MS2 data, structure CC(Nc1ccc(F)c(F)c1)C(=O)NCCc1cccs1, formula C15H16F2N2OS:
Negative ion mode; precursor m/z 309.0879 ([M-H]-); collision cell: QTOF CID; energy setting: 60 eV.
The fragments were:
Dominant | 96.0037, 113.0214, 128.0320
Intermediate | 88.0190, 93.0151, 97.0129, 152.0302, 154.0479
CCS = 173.8
